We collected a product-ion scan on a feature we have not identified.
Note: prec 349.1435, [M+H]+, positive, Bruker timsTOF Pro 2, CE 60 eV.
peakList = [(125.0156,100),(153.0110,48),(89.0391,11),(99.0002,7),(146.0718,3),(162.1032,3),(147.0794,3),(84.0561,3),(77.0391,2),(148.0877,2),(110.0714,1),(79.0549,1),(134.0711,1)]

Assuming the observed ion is [M+H]+, M is 349.1435 - 1.0073 = 348.1362 Da.
Formula: C17H21ClN4O2, +2.6 ppm, RDBE 9 (one of 82 candidates at 10 ppm).
The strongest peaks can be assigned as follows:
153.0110 C8H6ClO+, loss of C9H16N4O
146.0718 C8H8N3+, loss of C9H14ClNO2
125.0156 C7H6Cl+, loss of C10H16N4O2; chlorobenzyl
89.0391 C7H5+, loss of C10H17ClN4O2
Best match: Cc1cc(Cl)ccc1C(=O)NCC1CC(c2nncn2C)CC1O [C17H21ClN4O2]
